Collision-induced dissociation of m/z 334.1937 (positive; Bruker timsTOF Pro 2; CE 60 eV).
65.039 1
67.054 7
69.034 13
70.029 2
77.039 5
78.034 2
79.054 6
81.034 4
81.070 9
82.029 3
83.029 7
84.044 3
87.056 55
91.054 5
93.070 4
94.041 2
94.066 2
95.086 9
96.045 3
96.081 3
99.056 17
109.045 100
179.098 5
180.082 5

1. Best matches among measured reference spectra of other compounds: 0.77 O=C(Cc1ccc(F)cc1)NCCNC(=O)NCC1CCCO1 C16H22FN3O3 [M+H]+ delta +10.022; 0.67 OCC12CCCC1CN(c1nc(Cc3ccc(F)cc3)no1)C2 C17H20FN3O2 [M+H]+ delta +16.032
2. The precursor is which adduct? [M+H]+
3. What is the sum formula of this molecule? C18H24FN3O2
4. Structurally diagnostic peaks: 109.045 = fluorobenzyl; 91.054 = benzyl/tropylium; 77.039 = phenyl
5. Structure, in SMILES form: CC1(C)C2CN(C(=O)NCCNC(=O)Cc3cccc(F)c3)CC21
6. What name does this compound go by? N-[2-({6,6-dimethyl-3-azabicyclo[3.1.0]hexane-3-carbonyl}amino)ethyl]-2-(3-fluorophenyl)acetamide
